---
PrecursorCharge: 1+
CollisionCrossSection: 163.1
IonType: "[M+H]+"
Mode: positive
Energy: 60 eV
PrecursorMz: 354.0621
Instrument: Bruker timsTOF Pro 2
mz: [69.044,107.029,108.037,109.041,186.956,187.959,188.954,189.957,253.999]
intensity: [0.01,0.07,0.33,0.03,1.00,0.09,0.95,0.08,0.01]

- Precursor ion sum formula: C15H18BrFN3O+
- Provide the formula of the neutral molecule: C15H17BrFN3O
- Can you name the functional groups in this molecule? methoxy, tertiary amine, benzene ring, pyrrolidine, imidazole, aryl fluoride, aryl bromide
- Connectivity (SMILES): COC1CC(c2ncc[nH]2)N(Cc2c(F)cccc2Br)C1
- Putative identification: 2-[(4R)-1-[(2-bromo-6-fluorophenyl)methyl]-4-methoxypyrrolidin-2-yl]-1H-imidazole
